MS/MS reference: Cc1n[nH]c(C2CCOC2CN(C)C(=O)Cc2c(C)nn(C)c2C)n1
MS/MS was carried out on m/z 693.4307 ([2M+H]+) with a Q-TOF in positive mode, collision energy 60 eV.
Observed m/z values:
big peaks (above 30% of base peak):
123.093 [C7H11N2+]	166.098 [C8H12N3O+]	197.139 [C9H17N4O+]	347.220 [C17H27N6O2+]
mid-size peaks (5-30%):
136.088 [C7H10N3+]	151.087 [C8H11N2O+]	152.085	197.166
small peaks (below 5%):
182.127 [C9H16N3O+]
